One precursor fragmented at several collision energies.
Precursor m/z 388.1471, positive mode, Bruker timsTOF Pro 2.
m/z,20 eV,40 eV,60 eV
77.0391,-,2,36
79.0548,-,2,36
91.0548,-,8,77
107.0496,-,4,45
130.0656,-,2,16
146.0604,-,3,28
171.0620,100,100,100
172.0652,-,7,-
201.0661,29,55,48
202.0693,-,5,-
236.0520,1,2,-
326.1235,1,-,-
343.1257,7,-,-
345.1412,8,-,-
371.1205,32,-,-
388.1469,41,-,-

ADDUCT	[M+H]+
FRAGMENTS	371.1205 C20H17F2N2O3+, 201.0661 C11H9N2O2+, 171.0620 C9H9F2O+, 146.0604 C9H8NO+, 130.0656 C9H8N+, 107.0496 C7H7O+, 79.0548 C6H7+, 77.0391 C6H5+
FORMULA	C20H19F2N3O3
SMILES	Cc1ccc(-n2[nH]c(C(=O)NCc3cccc(OCC(F)F)c3)cc2=O)cc1
